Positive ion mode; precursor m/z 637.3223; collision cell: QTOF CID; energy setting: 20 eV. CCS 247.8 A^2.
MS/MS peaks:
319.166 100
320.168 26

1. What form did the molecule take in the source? [2M+H]+
2. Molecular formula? C17H22N2O4
3. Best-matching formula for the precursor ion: C34H45N4O8+
